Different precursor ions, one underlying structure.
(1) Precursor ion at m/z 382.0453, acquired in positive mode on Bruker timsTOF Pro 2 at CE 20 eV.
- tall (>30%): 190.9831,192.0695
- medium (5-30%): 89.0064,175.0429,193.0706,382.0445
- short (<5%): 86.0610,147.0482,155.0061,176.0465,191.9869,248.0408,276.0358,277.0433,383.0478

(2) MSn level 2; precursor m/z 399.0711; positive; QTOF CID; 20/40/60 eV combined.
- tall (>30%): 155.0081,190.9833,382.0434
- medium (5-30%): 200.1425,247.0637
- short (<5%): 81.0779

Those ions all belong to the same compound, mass 381.0380 from 382.0453 as [M+H]+; 381.0373 from 399.0711 as [M+NH4]+.
Elemental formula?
C15H18Cl2FNO3S
Peak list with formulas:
from the [M+NH4]+ precursor, 382.0434 C15H19Cl2FNO3S+
Proposed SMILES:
CC(NC(=O)C(C)(C)S(=O)(=O)C1CC1)c1c(Cl)ccc(F)c1Cl
